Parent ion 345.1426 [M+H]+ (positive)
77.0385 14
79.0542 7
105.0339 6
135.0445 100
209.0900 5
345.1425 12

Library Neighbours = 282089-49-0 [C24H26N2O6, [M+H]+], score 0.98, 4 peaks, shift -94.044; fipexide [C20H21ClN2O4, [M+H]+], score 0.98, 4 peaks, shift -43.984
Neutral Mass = 344.1348
Formula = C16H19F3N2O3
Diagnostic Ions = 77.0385 = phenyl
Groups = lactam, tertiary amine, benzene ring, trifluoromethyl
Smiles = CCN(Cc1cccc2c1OCO2)C1CCN(CC(F)(F)F)C1=O
Instrument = Bruker timsTOF Pro 2
Collision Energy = 20/40/60 eV combined
Ccs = 172.2
